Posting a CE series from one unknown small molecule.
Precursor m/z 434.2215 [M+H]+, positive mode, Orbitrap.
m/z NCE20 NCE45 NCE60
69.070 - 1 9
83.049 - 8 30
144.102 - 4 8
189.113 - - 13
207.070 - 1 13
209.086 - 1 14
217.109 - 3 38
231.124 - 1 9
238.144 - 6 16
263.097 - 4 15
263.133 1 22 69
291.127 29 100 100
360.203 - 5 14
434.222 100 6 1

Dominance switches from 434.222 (C21H32N5O3S+) to 291.127 (C14H19N4OS+) across the collision energy range.
{"fragments": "360.203 C18H26N5O3+, 291.127 C14H19N4OS+, 263.133 C13H19N4S+, 263.097 C12H15N4OS+, 238.144 C13H20NO3+, 217.109 C11H13N4O+, 209.086 C9H13N4S+, 207.070 C9H11N4S+", "formula": "C21H31N5O3S", "class": "Azaspirodecane derivatives", "smiles": "O=C(C1CCN(c2cnc(N3CCSCC3)nc2)CC1)N1CCC2(CC1)OCCO2", "name": "8-{1-[2-(THIOMORPHOLIN-4-YL)PYRIMIDIN-5-YL]PIPERIDINE-4-CARBONYL}-1,4-DIOXA-8-AZASPIRO[4.5]DECANE"}
